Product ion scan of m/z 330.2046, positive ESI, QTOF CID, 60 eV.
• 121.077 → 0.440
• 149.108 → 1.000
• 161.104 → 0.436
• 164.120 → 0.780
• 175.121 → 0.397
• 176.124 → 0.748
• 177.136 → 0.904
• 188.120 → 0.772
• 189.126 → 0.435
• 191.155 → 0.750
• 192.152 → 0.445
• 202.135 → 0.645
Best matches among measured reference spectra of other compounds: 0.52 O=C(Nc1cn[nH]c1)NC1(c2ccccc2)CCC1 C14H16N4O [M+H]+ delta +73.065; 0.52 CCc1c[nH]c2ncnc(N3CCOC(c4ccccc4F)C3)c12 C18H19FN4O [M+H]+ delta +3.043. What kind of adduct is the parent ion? [M+H]+. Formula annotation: C16H23N7O. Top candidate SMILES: CC(C)c1cc(N2CC(n3cc(C(N)=O)nn3)C2)nc(C(C)C)n1.
